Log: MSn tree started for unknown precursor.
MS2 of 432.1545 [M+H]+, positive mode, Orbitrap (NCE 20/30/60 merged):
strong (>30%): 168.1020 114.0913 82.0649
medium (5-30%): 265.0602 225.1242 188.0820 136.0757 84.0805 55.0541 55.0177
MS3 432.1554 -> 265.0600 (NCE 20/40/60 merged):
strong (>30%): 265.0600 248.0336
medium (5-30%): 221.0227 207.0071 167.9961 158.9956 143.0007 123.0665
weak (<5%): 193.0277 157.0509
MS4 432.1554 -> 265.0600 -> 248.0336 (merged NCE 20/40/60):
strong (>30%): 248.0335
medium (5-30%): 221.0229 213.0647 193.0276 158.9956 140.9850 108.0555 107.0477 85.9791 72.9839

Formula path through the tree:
C19H23ClN7O3+ -(C9H13NO2)-> C10H10ClN6O+ -(H3N)-> C10H7ClN5O+
Q: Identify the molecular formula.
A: C19H22ClN7O3
Q: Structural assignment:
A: C=CC(=O)N1CC(COc2nc(Nc3cnn(C)c3)nc3[nH]cc(Cl)c23)C(OC)C1
